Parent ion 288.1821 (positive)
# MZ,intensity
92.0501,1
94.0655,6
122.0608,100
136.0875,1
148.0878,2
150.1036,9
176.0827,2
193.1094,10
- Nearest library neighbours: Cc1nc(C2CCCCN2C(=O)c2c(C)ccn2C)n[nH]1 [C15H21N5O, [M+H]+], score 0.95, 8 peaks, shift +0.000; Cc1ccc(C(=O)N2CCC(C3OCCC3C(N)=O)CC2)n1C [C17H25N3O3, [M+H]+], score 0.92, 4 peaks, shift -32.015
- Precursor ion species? [M+H]+
- What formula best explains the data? C15H21N5O
- Which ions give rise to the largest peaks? 193.1094 C9H13N4O+; 150.1036 C8H12N3+; 122.0608 C7H8NO+; 94.0655 C6H8N+
- Number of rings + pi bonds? 8
- Molecular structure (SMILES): Cc1nc(C2CCCCN2C(=O)c2ccc(C)n2C)n[nH]1
- Compound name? 1-(1,5-dimethyl-1H-pyrrole-2-carbonyl)-2-(5-methyl-1H-1,2,4-triazol-3-yl)piperidine
- Instrument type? Bruker timsTOF Pro 2
- Which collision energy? 40 eV
- Collision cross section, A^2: 166.6
